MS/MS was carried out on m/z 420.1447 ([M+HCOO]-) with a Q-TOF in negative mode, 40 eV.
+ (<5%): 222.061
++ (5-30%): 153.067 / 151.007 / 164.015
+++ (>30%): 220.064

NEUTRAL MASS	375.1462
PRECURSOR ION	C19H23ClN5O4-
FRAGMENTS	220.064 C11H11ClN3-, 153.067 C7H9N2O2-, 151.007 C7H4ClN2-
FORMULA	C18H22ClN5O2
RDBE	10
GROUPS	lactam; aniline nitrogen; nitrile; urea; benzene ring; piperazine; aryl chloride
SMILES	CC1CCNC(=O)C1NC(=O)N1CCN(c2ccc(C#N)cc2Cl)CC1
